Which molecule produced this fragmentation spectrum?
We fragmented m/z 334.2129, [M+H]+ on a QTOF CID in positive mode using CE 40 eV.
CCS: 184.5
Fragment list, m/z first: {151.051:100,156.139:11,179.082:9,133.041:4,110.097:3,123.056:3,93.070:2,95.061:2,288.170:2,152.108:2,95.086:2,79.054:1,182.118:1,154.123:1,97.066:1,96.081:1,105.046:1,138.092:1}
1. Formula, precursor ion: C18H28N3O3+
2. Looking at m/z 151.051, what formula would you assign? C7H7N2O2+
3. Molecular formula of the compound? C18H27N3O3
4. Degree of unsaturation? 7
5. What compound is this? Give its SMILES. CCOc1ncc(C)cc1NC(=O)N1CCCC2(CCOCC2)C1
